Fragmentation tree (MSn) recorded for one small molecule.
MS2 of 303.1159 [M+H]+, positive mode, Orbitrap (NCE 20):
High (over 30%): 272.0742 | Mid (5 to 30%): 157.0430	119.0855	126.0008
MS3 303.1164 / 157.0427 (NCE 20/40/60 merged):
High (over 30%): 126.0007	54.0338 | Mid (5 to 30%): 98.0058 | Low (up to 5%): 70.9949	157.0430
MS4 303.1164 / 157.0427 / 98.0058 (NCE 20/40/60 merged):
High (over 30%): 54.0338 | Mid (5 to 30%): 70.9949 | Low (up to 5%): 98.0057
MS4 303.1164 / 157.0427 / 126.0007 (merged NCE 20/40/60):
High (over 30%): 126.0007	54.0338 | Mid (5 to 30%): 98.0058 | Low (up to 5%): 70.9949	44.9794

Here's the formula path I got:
C16H19N2O2S+, minus C10H10O gives C6H9N2OS+, minus C2H5NO gives C4H4NS+
C16H19N2O2S+, minus C10H10O gives C6H9N2OS+, minus CH5N gives C5H4NOS+
{"formula": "C16H18N2O2S", "smiles": "N(C)C(=O)c1ccsc1NC(=O)Cc1ccc(C)cc1C"}
